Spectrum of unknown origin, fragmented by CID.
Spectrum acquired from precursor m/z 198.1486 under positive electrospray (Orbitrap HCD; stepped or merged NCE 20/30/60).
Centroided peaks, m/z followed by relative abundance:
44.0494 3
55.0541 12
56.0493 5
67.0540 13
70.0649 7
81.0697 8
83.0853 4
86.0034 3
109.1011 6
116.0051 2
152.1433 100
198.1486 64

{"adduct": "[M+H]+", "neutral_losses": "CH2O2 (formic acid (or H2O + CO)) to 152.1433", "formula": "C11H19NO2", "groups": "carboxylic acid, secondary amine, pyrrolidine", "name": "trans-4-Cyclohexyl-L-proline", "smiles": "O=C(O)C1CC(C2CCCCC2)CN1"}
